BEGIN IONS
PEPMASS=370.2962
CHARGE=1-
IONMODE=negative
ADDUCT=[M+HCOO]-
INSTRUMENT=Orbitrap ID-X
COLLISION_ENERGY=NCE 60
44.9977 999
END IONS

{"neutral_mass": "325.2981", "formula": "C20H39NO2", "class": "Amines", "smiles": "CCCCCCCCC=CCCCCCCCC(=O)NCCO", "name": "n-oleoylethanolamine"}
